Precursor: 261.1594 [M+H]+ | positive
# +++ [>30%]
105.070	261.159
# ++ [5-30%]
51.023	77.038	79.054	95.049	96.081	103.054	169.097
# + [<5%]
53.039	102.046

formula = C15H20N2O2
fragments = 169.097 C8H13N2O2+, 105.070 C8H9+, 103.054 C8H7+, 96.081 C6H10N+, 95.049 C6H7O+, 79.054 C6H7+, 77.038 C6H5+, 51.023 C4H3+
class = Organoheterocyclic compounds > Azaspirodecane derivatives
name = fenspiride
smiles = O=C1NCC2(CCN(CCc3ccccc3)CC2)O1
instrument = Orbitrap ID-X, MSn scans merged into one pseudo-MS2
collision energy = merged NCE 15/20/40/45/60
